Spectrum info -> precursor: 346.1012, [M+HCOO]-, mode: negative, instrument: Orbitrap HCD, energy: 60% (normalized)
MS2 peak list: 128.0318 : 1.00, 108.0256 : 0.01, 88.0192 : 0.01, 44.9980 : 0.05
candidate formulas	C11H25ClNO2PS (-0.7 ppm), C16H13F2N3O (+1.1 ppm), C12H25Cl2NOS (-1.3 ppm), C8H17F2N5O3S (+3.3 ppm); 20 CHNOPSFCl formulas within 5 ppm
formula	C16H13F2N3O
fragments	128.0318 C6H4F2N-
smiles	c1ccc2c(c1)c(NC(=O)Nc1ccc(F)c(F)c1)cn2C
